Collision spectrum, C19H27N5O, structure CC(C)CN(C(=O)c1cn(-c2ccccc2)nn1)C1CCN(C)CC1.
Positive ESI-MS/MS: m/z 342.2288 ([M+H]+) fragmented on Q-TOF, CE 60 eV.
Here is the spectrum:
pk 98.097 100
pk 70.066 19
pk 96.081 10
pk 83.073 8
pk 118.065 7
pk 116.050 6
pk 144.045 5
pk 91.054 4
pk 77.039 4
pk 94.066 3
pk 117.058 3
pk 106.065 3
Collision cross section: 189.9
